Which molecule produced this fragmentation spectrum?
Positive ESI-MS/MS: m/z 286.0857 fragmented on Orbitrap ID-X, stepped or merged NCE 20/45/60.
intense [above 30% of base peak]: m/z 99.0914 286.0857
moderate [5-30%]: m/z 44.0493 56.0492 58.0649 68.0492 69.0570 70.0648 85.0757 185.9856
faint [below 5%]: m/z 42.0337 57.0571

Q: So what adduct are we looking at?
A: [M+H]+
Q: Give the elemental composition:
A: C11H15N3O4S
Q: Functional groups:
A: secondary amine; nitro; sulfonamide; benzene ring
Q: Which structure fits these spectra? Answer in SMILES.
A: O=[N+]([O-])c1ccccc1S(=O)(=O)N1CCCNCC1
